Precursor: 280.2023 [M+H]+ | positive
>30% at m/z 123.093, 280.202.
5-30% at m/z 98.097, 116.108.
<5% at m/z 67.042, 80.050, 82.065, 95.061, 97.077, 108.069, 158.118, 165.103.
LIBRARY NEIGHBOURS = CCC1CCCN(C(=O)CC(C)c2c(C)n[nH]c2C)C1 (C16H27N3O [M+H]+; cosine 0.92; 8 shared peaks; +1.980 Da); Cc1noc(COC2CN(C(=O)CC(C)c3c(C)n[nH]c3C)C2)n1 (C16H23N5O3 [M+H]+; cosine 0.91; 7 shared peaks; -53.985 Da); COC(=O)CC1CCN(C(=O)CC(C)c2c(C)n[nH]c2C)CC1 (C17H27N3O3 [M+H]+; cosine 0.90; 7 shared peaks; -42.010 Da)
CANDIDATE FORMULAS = C15H25N3O2 (+1.2 ppm), C10H26ClN7 (+4.3 ppm), C13H30NO3P (-4.7 ppm); 8 CHNOPSFCl formulas within 10 ppm
FORMULA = C15H25N3O2
SMILES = CCC1CN(C(=O)CC(C)c2c(C)n[nH]c2C)CC1O
INSTRUMENT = Bruker timsTOF Pro 2
COLLISION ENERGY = stepped 20/40/60 eV
CCS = 172.6
